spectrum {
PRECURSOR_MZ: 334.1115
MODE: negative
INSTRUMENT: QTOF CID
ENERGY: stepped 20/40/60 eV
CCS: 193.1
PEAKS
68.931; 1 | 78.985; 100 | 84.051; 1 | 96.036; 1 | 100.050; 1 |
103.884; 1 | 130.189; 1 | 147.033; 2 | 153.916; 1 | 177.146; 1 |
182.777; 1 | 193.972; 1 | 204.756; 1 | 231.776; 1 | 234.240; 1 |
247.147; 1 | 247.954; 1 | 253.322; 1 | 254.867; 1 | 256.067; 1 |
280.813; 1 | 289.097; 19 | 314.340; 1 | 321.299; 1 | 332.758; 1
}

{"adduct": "[M-H]-", "neutral_mass": "335.1191", "candidate_formulas": "C17H21NO4S (-1.1 ppm), C17H18FNO5 (+5.6 ppm), C13H23ClN3O3P (+6.6 ppm); 58 CHNOPSFCl formulas within 10 ppm", "formula": "C17H21NO4S", "smiles": "Cc1cc(C)cc(C(C)NC(=O)c2ccc(CS(C)(=O)=O)o2)c1"}
